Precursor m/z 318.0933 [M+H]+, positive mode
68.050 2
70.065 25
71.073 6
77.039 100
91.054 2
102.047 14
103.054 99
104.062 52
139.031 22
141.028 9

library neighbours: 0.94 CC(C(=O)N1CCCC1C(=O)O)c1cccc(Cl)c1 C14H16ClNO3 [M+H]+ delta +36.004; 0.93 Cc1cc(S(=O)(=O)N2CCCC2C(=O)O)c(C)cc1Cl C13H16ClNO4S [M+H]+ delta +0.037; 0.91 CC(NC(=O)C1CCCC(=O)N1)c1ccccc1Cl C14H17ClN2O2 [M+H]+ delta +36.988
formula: C14H20ClNO3S
precursor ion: C14H21ClNO3S+
fragments: 139.031 C8H8Cl+; 104.062 C8H8+; 103.054 C8H7+; 102.047 C8H6+; 77.039 C6H5+; 71.073 C4H9N+; 70.065 C4H8N+
rdbe: 5
smiles: Cc1cc(S(=O)(=O)N2CC(C)OC(C)C2)c(C)cc1Cl
name: 4-(4-chloro-2,5-dimethylbenzenesulfonyl)-2,6-dimethylmorpholine
instrument: Bruker timsTOF Pro 2
collision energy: 60 eV
ccs: 168.0
